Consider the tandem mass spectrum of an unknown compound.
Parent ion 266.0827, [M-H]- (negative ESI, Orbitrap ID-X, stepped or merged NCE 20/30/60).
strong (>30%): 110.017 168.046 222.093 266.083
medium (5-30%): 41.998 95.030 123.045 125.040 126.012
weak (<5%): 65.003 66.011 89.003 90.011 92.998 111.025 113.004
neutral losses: CO2 (carbon dioxide) to 222.093
formula: C13H14FNO4
smiles: COc1cc(C(=O)N2CCC(C(=O)O)C2)ccc1F
